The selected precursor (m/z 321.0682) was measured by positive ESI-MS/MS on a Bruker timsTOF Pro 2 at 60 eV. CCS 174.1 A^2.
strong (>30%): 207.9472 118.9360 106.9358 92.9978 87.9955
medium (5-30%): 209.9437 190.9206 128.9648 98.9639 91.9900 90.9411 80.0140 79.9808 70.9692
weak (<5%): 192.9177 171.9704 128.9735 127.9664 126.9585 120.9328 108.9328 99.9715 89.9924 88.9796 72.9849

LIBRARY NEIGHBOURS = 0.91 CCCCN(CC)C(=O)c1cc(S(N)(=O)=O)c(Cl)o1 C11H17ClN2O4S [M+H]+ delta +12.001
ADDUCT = [M+H]+
NEUTRAL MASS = 320.0598
FORMULA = C12H17ClN2O4S
GROUPS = amide; sulfonamide; pyrrolidine; furan; aryl chloride
SMILES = CCC1C(C)CCN1C(=O)c1cc(S(N)(=O)=O)c(Cl)o1
